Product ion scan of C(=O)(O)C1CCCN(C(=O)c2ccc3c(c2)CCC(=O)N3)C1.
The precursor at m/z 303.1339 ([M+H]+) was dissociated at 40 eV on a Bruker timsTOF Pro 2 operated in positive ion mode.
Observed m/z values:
(118.0658 9); (146.0609 11); (174.0559 100)
CCS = 172.5
